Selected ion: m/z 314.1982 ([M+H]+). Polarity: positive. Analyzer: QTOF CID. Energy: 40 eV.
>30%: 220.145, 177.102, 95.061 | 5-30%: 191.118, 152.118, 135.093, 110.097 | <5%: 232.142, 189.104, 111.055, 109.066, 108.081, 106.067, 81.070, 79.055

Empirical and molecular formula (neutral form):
C17H23N5O
Propose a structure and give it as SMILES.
Cc1n[nH]cc1CN1CC2CCCC2(c2nnc(C3CC3)o2)C1
